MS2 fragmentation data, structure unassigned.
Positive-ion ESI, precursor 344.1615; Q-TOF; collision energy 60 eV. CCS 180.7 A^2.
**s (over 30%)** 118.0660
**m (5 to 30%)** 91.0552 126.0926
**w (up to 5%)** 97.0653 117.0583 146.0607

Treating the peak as [M+H]+ leaves a neutral of 344.1615 - 1.0073 = 343.1542 Da.
50 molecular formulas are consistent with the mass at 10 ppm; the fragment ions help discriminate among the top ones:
C15H22FN3O5 -0.4 ppm, 100%
C11H21N9O2S +1.0 ppm, 100%
C16H26NO5P -1.9 ppm, 100%
C18H21N3O4 +3.0 ppm, 100%
C16H18FN7O -4.3 ppm, 100%
Equal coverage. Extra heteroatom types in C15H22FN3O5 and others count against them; C18H21N3O4 stands (+3.0 ppm, RDBE 10).
Breaking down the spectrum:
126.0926 C7H12NO+, loss of C11H10N2O3
118.0660 C8H8N+, loss of C10H14N2O4
91.0552 C7H7+, loss of C11H15N3O4; benzyl/tropylium
Fragments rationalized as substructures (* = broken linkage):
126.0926 *N1CC2COCCC2(*)C1
91.0552 *Cc1ccccc1*
Confirmed: C1C2COCCC2(C(N)=O)CN1C(=O)CN1C(=O)Cc2ccccc21 (C18H21N3O4).
